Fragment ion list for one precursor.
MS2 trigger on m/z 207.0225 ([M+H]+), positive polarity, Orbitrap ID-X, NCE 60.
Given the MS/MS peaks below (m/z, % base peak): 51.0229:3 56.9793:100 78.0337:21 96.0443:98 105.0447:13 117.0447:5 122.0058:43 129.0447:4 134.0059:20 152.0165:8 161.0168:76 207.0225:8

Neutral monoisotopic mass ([M+H]+): 207.0225 - 1.0073 = 206.0152 Da
9 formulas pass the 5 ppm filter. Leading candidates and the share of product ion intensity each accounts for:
C9H6N2O2S +1.1 ppm, 100%
C9H3F5 -1.3 ppm, 1%
C8H8ClFO3 +3.0 ppm, 20%
C6H7FN2O3S -4.5 ppm, 71%
Second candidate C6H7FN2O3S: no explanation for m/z 161.0168. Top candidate C9H6N2O2S: C8H5N2S+.
Taking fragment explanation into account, C9H6N2O2S ranks highest (+1.1 ppm; RDBE 8).
Product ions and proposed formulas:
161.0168 C8H5N2S+, loss of formic acid (or H2O + CO) (CH2O2)
78.0337 C5H4N+, loss of C4H3NO2S
Our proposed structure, O=C(O)c1csc(-c2ccccn2)n1, matches the formula C9H6N2O2S.
